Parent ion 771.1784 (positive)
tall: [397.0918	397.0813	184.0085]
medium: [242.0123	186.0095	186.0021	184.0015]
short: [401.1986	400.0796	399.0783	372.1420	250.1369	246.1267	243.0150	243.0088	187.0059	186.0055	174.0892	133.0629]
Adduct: [2M+Na]+
Neutral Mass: 374.0936
Formula: C18H18N2O5S
Smiles: NS(=O)(=O)c1ccc(C(=O)OCC(=O)N2CCCc3ccccc32)cc1
Instrument: Bruker timsTOF Pro 2
Collision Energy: 60 eV
Ccs: 272.6
